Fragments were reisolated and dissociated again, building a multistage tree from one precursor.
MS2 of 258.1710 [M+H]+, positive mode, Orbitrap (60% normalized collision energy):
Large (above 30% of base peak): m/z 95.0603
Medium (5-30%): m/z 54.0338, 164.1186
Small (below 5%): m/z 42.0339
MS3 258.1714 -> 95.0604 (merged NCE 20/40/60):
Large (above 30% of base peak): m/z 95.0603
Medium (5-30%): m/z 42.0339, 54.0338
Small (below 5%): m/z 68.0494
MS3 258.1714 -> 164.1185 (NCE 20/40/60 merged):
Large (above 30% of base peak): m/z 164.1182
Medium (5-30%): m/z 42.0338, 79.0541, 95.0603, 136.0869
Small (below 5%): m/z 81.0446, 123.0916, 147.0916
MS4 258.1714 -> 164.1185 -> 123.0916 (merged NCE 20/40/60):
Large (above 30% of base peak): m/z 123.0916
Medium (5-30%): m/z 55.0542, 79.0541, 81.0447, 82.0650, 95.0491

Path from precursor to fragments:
C14H20N5+ -(C9H13N3)-> C5H7N2+
C14H20N5+ -(C5H6N2)-> C9H14N3+ -(C2H3N)-> C7H11N2+
formula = C14H19N5
smiles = Cc1nc2c(c(NCc3cnn(C)c3)n1)CCCC2
name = 2-methyl-N-[(1-methyl-1H-pyrazol-4-yl)methyl]-5,6,7,8-tetrahydroquinazolin-4-amine
